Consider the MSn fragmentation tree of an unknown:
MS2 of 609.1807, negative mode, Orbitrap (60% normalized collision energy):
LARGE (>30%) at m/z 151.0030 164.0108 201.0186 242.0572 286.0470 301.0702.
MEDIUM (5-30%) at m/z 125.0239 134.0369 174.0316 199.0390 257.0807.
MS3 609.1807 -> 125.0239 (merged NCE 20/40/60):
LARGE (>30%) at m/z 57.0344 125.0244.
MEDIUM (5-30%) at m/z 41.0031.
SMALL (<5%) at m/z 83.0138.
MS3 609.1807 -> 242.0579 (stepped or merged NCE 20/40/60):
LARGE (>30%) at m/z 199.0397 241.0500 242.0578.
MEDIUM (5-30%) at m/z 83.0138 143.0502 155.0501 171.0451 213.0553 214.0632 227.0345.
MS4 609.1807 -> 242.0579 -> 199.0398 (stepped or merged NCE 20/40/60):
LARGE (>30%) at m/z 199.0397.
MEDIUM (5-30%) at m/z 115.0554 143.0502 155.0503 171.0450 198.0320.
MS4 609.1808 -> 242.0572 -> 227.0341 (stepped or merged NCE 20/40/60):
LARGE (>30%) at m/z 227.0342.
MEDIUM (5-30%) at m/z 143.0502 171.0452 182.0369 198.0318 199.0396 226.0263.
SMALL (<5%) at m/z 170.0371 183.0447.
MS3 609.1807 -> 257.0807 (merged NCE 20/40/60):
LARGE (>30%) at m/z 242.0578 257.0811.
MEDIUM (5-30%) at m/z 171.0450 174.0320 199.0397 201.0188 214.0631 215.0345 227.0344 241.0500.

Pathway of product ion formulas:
C28H33O15- -(C22H28O12)-> C6H5O3-
C28H33O15- -(C14H23O11)-> C14H10O4- -(C2H3O)-> C12H7O3-
C28H33O15- -(C14H23O11)-> C14H10O4- -(CH3)-> C13H7O4-
C28H33O15- -(C13H20O11)-> C15H13O4-
- How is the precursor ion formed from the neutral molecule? [M-H]-
- Which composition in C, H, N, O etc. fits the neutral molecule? C28H34O15
- Class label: Flavonoids / Flavonoid glycosides
- Canonical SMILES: COc1ccc(C2CC(=O)c3c(O)cc(OC4OC(CO)C(O)C(O)C4OC4OC(C)C(O)C(O)C4O)cc3O2)cc1O
- Identify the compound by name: Neohesperidin
